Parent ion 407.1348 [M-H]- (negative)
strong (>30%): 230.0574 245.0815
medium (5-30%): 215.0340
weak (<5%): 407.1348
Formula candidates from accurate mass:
C20H24O9 (+0.1 ppm), C14H25FN6O3S2 (+1.8 ppm), C12H22FN8O5P (-3.4 ppm), C23H22FN2O2P (+4.4 ppm), C14H20ClF3N8O (+4.9 ppm); 87 CHNOPSFCl formulas within 5 ppm
Based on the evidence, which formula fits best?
C20H24O9
Fragment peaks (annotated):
245.0815 C14H13O4-; 230.0574 C13H10O4-
Biosynthetic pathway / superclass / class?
Polyketides > Naphthalenes > Naphthalenes and derivatives
Propose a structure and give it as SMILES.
COc1cc(OC2OC(CO)C(O)C(O)C2O)c2c(O)c(C(C)=O)c(C)cc2c1
Which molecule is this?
Torachrysone 8-O-Glucoside
In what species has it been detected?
Rheum webbianum, Rheum australe, Rumex patientia, Rumex nepalensis, among others
Instrument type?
Orbitrap ID-X
Energy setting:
NCE 20/30/60 merged
